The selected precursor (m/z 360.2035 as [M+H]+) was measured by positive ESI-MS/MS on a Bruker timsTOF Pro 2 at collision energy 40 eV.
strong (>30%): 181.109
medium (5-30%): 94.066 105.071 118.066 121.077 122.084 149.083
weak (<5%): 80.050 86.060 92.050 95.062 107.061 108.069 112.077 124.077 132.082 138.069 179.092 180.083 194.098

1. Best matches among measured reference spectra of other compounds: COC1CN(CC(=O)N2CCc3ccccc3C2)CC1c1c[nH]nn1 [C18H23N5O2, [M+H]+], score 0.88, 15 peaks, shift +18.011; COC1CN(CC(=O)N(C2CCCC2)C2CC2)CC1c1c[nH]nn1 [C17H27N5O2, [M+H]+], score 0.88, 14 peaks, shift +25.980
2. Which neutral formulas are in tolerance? C18H25N5O3 (+1.3 ppm), C14H30FNO8 (+1.9 ppm), C12H30ClN5O5 (+7.5 ppm), C15H29N5O3S (-8.0 ppm), C13H23F2N9O (-8.7 ppm); 40 CHNOPSFCl formulas within 10 ppm
3. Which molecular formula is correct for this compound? C18H25N5O3
4. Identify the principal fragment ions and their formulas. 181.109 C8H13N4O+; 121.077 C7H9N2+; 105.071 C8H9+
5. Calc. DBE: 9
6. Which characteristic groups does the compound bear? amide; methoxy; tertiary amine; benzene ring; pyrrolidine
7. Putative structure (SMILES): COCc1ccccc1CNC(=O)CN1CC(OC)C(c2c[nH]nn2)C1
